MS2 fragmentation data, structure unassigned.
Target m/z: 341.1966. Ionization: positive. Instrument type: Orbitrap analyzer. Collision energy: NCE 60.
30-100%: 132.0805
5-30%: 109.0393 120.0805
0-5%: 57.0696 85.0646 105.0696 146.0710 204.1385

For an [M+H]+ ion, the uncharged species has mass 341.1966 - 1.0073 = 340.1893 Da.
Candidate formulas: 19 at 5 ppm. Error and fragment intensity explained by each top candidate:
C14H25ClN8 +0.7 ppm, 95%
C19H24N4O2 -1.8 ppm, 99%
C18H28O6 +2.2 ppm, 6%
C12H21FN10O +2.8 ppm, 99%
C12H24N10S -3.8 ppm, 94%
Tied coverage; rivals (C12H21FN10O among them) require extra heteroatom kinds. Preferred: C19H24N4O2, -1.8 ppm, RDBE 10.
Interpretation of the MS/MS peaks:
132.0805 C9H10N+, loss of C10H15N3O2
120.0805 C8H10N+, loss of C11H15N3O2
109.0393 C5H5N2O+, loss of C14H20N2O
57.0696 C4H9+, loss of C15H16N4O2; butyl cation
Substructures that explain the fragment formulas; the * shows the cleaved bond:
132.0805 *Cc1ccc2c(c1)CCN2*
120.0805 *c1ccc2c(c1)CCN2*
109.0393 *C(=O)c1ccnn1C
57.0696 *CC(C)C
The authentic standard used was 1-METHYL-N-{[1-(3-METHYLBUTANOYL)-2,3-DIHYDRO-1H-INDOL-5-YL]METHYL}-1H-PYRAZOLE-5-CARBOXAMIDE, C19H24N4O2, SMILES CC(C)CC(=O)N1CCc2cc(CNC(=O)c3ccnn3C)ccc21.
